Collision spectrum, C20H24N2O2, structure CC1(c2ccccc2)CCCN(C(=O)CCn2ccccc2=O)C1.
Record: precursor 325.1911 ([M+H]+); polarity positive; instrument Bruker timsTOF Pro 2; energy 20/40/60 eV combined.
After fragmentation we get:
78.034	4	C5H4N+
81.070	4	C6H9+
91.054	43	C7H7+
96.044	53	C5H6NO+
98.097	10	C6H12N+
105.070	11	C8H9+
117.070	16	C9H9+
150.055	100	C8H8NO2+
159.117	6	C12H15+
176.144	17	C12H18N+
230.155	88	C15H20NO+
325.192	17	C20H25N2O2+
Ion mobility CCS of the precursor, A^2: 173.6
